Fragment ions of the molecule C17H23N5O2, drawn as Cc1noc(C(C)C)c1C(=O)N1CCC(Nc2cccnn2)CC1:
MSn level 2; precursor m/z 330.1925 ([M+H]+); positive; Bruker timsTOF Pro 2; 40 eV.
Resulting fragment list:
**DOMINANT (30-100%)** 152.0711 [C8H10NO2+]
**INTERMEDIATE (5-30%)** 82.0291 [C4H4NO+]; 96.0559 [C4H6N3+]
**MINOR (0-5%)** 71.0493
Collision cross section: 177.7
